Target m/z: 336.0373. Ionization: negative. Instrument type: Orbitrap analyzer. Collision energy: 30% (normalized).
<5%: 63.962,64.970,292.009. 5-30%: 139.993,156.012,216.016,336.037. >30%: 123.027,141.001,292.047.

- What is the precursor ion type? [M-H]-
- Which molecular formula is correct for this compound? C15H15NO4S2
- Annotated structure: O=C(O)c1ccc(S(=O)(=O)N2CCCC2c2ccsc2)cc1
